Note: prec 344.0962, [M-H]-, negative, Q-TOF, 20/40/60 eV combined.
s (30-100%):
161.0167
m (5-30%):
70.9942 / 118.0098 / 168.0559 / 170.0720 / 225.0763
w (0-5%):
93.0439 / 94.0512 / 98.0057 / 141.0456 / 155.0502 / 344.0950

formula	C16H13F2N5O2
groups	amide; pyridine; imidazole
smiles	O=C(c1ocnc1C(F)F)N1CCc2nc[nH]c2C1c1cccnc1
